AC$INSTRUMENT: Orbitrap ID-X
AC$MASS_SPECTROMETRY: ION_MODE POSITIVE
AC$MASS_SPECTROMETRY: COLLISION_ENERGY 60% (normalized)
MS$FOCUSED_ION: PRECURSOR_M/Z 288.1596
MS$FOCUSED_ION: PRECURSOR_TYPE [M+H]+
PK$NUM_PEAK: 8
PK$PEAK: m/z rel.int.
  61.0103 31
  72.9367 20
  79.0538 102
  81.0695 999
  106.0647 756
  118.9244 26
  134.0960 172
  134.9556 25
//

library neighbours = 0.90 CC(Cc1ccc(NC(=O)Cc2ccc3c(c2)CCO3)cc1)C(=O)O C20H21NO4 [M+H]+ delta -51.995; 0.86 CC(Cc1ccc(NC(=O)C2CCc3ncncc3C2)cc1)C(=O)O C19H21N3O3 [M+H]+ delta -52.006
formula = C17H21NO3
precursor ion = C17H22NO3+
smiles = O=C(O)C1CCC(C(=O)N2CCCc3ccccc32)CC1
